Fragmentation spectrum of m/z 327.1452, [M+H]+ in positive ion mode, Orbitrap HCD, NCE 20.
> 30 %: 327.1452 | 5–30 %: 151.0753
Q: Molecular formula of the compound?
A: C17H18N4O3
Q: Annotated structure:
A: COc1ccc(CNC(=O)c2ccc3nc(C)cn3n2)c(OC)c1
